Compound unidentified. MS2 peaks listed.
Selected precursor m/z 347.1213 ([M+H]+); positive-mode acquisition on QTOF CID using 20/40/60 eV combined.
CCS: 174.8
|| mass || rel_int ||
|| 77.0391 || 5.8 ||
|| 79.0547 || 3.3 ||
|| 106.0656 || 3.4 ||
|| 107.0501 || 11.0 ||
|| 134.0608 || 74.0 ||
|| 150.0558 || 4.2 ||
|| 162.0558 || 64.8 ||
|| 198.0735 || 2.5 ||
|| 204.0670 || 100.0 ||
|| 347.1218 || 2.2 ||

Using [M+H]+, the arithmetic 347.1213 - 1.0073 gives 346.1140 Da for M.
Q: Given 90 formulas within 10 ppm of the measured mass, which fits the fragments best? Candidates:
C15H17F3N2O4 -0.1 ppm, 100%
C13H14N8O4 +0.6 ppm, 100%
C10H15FN8O5 -2.7 ppm, 100%
C18H16F2N2O3 +3.2 ppm, 100%
C11H19N6O5P -4.1 ppm, 100%
Coverage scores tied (C18H16F2N2O3, C13H14N8O4); formula set to C18H16F2N2O3 (+3.2 ppm, RDBE 11).
Interpretation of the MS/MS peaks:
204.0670 C11H10NO3+, loss of C7H7F2N
106.0656 C7H8N+, loss of C11H9F2NO3
79.0547 C6H7+, loss of C12H10F2N2O3
77.0391 C6H5+, loss of C12H12F2N2O3; phenyl
Possible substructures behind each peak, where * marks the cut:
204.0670 *C(=O)CCN1C(=O)COc2ccccc21
79.0547 *c1ccccc1*
77.0391 *c1ccccc1*
Output: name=N-(2,6-difluorophenyl)-N-methyl-3-(3-oxo-3,4-dihydro-2H-1,4-benzoxazin-4-yl)propanamide; formula=C18H16F2N2O3; smiles=c1ccc2c(c1)OCC(=O)N2CCC(=O)N(C)c1c(F)cccc1F
